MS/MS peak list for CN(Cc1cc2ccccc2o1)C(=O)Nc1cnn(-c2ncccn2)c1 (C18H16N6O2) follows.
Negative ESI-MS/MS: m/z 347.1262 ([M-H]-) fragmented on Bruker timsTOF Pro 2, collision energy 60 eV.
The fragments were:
<masses>144.045 133.065 117.034 160.077 158.061 93.035 132.058 131.050 119.050 107.050 131.038 130.041</masses>
<heights>999 325 177 144 58 31 31 28 26 23 20 20</heights>
<annotation>"C9H6NO-" "C9H9O-" "C8H5O-" "C10H10NO-" "C10H8NO-" "" "" "C9H7O-" "C8H7O-" "" "C6H3N4-" "C7H4N3-"</annotation>
